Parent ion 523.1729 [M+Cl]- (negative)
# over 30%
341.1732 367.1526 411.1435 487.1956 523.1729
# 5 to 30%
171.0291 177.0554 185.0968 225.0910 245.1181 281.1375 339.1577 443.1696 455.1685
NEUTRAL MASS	488.2046
CANDIDATE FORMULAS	C21H31F6N2O2P (+1.6 ppm), C26H32O9 (-2.3 ppm), C18H33FN2O12 (+3.6 ppm); 138 CHNOPSFCl formulas within 5 ppm
FORMULA	C26H32O9
NEUTRAL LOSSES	ClH (hydrogen chloride) to 487.1956
CLASS	Steroids and steroid derivatives / Steroid lactones
GROUPS	ester, lactone, ketone, alcohol, methoxy
SMILES	C=C1CC2C3(C)C(=C(O)C(=O)C2(C)C2(C(=O)OC)C(=O)C(C)OC(=O)C12C)C(C)(C)C(=O)CC3O
INSTRUMENT	Orbitrap ID-X, MSn scans merged into one pseudo-MS2
COLLISION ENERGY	stepped or merged NCE 20/30/40/60
